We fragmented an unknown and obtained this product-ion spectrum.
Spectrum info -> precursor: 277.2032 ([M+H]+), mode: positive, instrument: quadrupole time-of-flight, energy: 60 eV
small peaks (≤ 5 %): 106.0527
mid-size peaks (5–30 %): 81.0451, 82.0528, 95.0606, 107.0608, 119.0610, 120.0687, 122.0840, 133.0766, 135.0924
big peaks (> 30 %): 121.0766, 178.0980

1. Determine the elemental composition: C15H24N4O
2. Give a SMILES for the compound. CC1(C)CCCN1C(=O)NCC1CCc2nccn2C1
